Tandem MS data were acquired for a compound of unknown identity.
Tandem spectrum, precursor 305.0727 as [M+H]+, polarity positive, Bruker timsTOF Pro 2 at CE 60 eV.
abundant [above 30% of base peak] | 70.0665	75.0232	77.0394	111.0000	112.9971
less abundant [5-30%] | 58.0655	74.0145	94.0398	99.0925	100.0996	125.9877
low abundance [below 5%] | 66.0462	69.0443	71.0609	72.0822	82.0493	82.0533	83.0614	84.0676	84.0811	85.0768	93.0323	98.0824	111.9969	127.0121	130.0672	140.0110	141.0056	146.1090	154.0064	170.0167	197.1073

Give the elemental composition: C12H17ClN2O3S
Which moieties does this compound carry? methoxy, tertiary amine, sulfonamide, benzene ring, piperazine, aryl chloride
Give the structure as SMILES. COc1ccc(Cl)cc1S(=O)(=O)N1CCN(C)CC1
